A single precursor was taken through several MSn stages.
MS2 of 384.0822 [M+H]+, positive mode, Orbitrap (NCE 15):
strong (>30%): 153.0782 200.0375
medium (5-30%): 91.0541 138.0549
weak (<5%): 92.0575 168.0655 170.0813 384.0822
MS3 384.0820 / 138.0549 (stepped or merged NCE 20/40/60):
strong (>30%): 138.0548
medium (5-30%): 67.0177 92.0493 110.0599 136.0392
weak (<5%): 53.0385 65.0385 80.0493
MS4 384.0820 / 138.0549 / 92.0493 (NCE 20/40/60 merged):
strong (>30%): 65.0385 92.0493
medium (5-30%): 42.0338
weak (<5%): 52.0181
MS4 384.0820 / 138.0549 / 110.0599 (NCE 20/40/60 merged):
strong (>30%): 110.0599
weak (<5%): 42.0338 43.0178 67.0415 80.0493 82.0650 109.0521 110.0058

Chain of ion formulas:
C16H16F2N3O4S+, minus C9H8F2N2O2S gives C7H8NO2+, minus CH2O2 gives C6H6N+
C16H16F2N3O4S+, minus C9H8F2N2O2S gives C7H8NO2+, minus CO gives C6H8NO+
Provide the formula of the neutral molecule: C16H15F2N3O4S
Name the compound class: Sulfinylbenzimidazoles
Structure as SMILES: [O-][S+](Cc1nccc(OC)c1OC)c1nc2ccc(OC(F)F)cc2[nH]1
Compound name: pantoprazole
